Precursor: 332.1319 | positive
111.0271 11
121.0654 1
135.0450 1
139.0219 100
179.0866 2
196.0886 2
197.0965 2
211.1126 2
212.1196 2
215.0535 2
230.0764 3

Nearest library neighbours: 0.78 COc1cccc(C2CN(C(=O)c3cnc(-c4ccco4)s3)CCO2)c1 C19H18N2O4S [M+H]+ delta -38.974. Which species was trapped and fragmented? [M+H]+. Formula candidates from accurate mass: C8H17ClF3N9 (-0.4 ppm), C18H21NO3S (+1.2 ppm), C10H17N7O6 (+1.8 ppm), C9H22ClN5O6 (-3.7 ppm); 55 CHNOPSFCl formulas within 10 ppm. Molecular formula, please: C18H21NO3S. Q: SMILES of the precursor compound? COc1cccc(C2CN(C(=O)c3csc(C)c3C)CCO2)c1. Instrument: Bruker timsTOF Pro 2. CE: 40 eV. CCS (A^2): 180.0.
